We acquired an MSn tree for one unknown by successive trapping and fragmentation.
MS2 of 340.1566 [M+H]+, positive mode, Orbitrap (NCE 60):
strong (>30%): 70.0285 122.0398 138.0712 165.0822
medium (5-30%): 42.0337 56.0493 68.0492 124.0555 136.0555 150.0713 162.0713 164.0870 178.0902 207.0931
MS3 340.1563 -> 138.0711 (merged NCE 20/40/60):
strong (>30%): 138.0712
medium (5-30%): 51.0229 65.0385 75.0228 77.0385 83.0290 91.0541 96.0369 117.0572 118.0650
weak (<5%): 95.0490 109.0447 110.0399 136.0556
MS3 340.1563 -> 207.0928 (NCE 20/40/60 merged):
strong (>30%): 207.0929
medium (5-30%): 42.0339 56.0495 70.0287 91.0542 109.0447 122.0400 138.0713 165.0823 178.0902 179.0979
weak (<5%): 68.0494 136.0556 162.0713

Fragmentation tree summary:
C18H19FN5O+ -(C10H10N4O)-> C8H9FN+
C18H19FN5O+ -(C7H7N3)-> C11H12FN2O+
Formula: C18H18FN5O
Smiles: Cc1cn2nc(C(=O)N3CCN(c4ccccc4F)CC3)ccc2n1
